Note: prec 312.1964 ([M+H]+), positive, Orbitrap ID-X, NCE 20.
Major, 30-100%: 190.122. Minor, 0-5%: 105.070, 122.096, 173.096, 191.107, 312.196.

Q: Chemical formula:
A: C20H25NO2
Q: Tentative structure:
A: Cc1cc(C)ccc1OCCCC(=O)NCCc1ccccc1
